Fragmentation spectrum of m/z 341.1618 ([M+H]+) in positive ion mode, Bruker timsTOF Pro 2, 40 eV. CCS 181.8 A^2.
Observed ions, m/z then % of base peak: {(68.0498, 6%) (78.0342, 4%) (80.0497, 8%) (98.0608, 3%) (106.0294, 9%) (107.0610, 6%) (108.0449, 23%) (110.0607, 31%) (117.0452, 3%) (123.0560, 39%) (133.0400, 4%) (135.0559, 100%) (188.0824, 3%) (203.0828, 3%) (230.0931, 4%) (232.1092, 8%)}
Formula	C18H20N4O3
Smiles	Cc1noc(C)c1CN(Cc1c(C)noc1C)C(=O)c1cccnc1
Name	N,N-bis[(3,5-dimethyl-1,2-oxazol-4-yl)methyl]pyridine-3-carboxamide
